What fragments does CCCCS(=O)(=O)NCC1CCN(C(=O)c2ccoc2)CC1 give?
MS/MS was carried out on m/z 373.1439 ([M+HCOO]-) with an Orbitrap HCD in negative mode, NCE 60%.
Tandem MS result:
strong (>30%): 136.043 64.970 79.981 63.962 44.998
medium (5-30%): 67.018 91.980 271.075 48.975 178.086 207.113 78.973 110.024 61.970 253.064
weak (<5%): 41.998 175.054 327.137 121.032 111.092
